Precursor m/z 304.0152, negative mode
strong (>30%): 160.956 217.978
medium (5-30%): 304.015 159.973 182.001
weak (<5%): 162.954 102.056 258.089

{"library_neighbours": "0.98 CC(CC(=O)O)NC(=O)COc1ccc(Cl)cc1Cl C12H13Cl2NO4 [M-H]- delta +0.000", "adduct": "[M-H]-", "candidate_formulas": "C11H13ClFN3S2 (+0.4 ppm), C12H13Cl2NO4 (+1.0 ppm), C9H9F5NO3P (-5.1 ppm), C13H14Cl2FNS (+5.5 ppm); 67 CHNOPSFCl formulas within 10 ppm", "formula": "C12H13Cl2NO4", "groups": "carboxylic acid, amide, benzene ring, aryl chloride", "smiles": "CC(CNC(=O)COc1ccc(Cl)cc1Cl)C(=O)O", "instrument": "Bruker timsTOF Pro 2", "collision_energy": "20 eV", "ccs": "237.2"}
